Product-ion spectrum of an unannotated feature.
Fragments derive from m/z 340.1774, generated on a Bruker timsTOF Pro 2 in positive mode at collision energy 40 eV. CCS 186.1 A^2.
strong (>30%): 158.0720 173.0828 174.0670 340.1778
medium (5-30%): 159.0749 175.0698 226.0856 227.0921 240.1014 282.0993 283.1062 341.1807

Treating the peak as [M+H]+ leaves a neutral of 340.1774 - 1.0073 = 339.1701 Da.
Note: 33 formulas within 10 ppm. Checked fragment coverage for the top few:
C9H23FN9O2P +1.4 ppm, 77%
C15H22FN5O3 -1.6 ppm, 70%
C18H21N5O2 +1.8 ppm, 93%
C13H22ClN9 +4.3 ppm, 87%
C15H25N5O2S -8.2 ppm, 68%
Fragment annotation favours C18H21N5O2, with a +1.8 ppm error and RDBE of 11.
Which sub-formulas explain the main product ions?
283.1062 C14H13N5O2+, loss of C4H9
282.0993 C14H12N5O2+, loss of C4H10
174.0670 C9H8N3O+, loss of C9H14N2O
173.0828 C9H9N4+, loss of C9H13NO2
Hence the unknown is Cc1ccc2ncc(-c3noc(C4(CC(C)C)CCNC4=O)n3)n2c1, corresponding to C18H21N5O2.
